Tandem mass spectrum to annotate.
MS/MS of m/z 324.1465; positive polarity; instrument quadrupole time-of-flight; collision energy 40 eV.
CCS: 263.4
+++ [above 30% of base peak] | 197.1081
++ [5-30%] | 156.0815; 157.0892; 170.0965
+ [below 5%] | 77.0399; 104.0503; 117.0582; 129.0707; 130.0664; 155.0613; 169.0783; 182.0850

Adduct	[M+H]+
Neutral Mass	323.1382
Precursor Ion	C17H18N5O2+
Formula	C17H17N5O2
Groups	ester, methoxy, benzene ring, pyrazole
Smiles	COC(=O)c1ncn(Cc2nn(-c3ccccc3)c3c2CCC3)n1
